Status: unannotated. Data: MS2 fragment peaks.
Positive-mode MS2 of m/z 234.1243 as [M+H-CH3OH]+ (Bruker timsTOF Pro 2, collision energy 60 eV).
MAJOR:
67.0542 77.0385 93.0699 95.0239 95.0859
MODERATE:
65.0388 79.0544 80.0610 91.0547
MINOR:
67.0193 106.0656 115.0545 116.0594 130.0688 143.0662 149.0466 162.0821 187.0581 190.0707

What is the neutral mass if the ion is [M+H-CH3OH]+? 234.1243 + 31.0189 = 265.1432 Da.
Tolerance 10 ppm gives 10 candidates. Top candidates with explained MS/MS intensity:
C13H19N3O3 +2.3 ppm, 99%
C11H24NO4P -4.0 ppm, 75%
C8H20ClN7O +5.5 ppm, 75%
C7H20N7O2P +6.1 ppm, 91%
C7H20N7O2P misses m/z 95.0859; C13H19N3O3 gets it as C7H11+.
Of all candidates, C13H19N3O3 explains the product ions best (+2.3 ppm, RDBE 6).
Fragments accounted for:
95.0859 C7H11+, loss of C5H5N3O2
95.0239 C4H3N2O+, loss of C8H13NO
93.0699 C7H9+, loss of C5H7N3O2
91.0547 C7H7+, loss of C5H9N3O2
79.0544 C6H7+, loss of C6H9N3O2
77.0385 C6H5+, loss of C6H11N3O2
67.0542 C5H7+, loss of C7H9N3O2
The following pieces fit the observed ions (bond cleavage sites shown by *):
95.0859 *C1CCCCCC1*
95.0239 *C(=O)c1cc[nH]n1
93.0699 *C1CCCCCC1*
67.0542 *CCCCC*
Our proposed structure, COC(=O)C1CCCCCC1NC(=O)c1cc[nH]n1, matches the formula C13H19N3O3.
